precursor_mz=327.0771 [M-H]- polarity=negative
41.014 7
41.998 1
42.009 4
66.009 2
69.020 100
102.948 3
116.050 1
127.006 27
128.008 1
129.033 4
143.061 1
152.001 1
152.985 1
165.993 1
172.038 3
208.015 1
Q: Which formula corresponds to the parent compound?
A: C15H13ClN6O
Q: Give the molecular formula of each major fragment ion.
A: 69.020 CHN4-
Q: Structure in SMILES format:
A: O=C(Nc1ccc(Cl)cn1)C(Cc1ccccc1)n1cnnn1
Q: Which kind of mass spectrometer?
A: Orbitrap ID-X
Q: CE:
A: NCE 60
